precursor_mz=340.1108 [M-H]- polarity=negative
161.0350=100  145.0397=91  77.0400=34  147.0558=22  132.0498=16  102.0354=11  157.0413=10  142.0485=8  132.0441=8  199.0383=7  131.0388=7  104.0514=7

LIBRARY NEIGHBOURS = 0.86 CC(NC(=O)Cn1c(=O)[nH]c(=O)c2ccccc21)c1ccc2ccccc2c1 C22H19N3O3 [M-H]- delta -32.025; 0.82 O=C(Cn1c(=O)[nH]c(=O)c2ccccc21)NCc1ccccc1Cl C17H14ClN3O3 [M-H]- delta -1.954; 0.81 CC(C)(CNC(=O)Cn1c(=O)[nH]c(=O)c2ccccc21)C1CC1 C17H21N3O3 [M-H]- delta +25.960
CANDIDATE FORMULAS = C18H16FN3O3 (+1.5 ppm), C26H15N (-7.0 ppm), C13H14F3N7O (-9.1 ppm); 65 CHNOPSFCl formulas within 10 ppm
FORMULA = C18H16FN3O3
SMILES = CC(NC(=O)Cn1c(=O)[nH]c(=O)c2ccccc21)c1ccc(F)cc1
INSTRUMENT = Bruker timsTOF Pro 2
COLLISION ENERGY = 60 eV
CCS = 178.5
